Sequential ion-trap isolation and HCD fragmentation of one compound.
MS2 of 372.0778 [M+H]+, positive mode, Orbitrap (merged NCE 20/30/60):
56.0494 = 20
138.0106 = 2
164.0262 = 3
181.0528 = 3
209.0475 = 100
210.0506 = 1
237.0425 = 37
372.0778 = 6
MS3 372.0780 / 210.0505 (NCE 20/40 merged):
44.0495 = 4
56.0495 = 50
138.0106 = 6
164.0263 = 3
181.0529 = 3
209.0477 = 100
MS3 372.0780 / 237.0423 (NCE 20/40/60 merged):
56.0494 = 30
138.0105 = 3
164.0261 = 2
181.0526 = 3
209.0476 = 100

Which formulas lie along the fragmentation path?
C15H19ClN3O4S+, minus C4H9NO2S gives C11H10ClN2O2+
Q: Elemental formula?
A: C15H18ClN3O4S
Q: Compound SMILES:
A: C1CN(c2cccc(Cl)c2)C(=O)N1CC(=O)NC1CCS(=O)(=O)C1
